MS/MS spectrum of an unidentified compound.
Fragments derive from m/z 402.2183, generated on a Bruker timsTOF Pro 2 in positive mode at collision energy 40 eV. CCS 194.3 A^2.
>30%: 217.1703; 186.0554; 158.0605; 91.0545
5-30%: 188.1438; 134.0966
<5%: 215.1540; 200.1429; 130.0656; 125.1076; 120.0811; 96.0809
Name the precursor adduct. [M+H]+. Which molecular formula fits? C25H27N3O2. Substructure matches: amide; tertiary amine; benzene ring; pyridine; pyrrolidine. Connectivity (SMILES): O=C(Cc1cc2ccccc2[nH]c1=O)N1CCC2(CCN(Cc3ccccc3)C2)C1.
